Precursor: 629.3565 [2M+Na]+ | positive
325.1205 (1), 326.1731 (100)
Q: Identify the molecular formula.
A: C18H25NO3
Q: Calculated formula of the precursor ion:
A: C36H50N2NaO6+
Q: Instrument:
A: Bruker timsTOF Pro 2
Q: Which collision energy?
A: 60 eV
Q: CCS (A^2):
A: 240.5
